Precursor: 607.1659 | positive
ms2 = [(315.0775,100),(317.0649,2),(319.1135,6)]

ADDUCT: [2M+Na]+
NEUTRAL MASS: 292.0882
FORMULA: C14H16N2O3S
FRAGMENTS: 315.0775 C14H16N2NaO3S+
INSTRUMENT: Bruker timsTOF Pro 2
COLLISION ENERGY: stepped 20/40/60 eV
CCS: 259.0
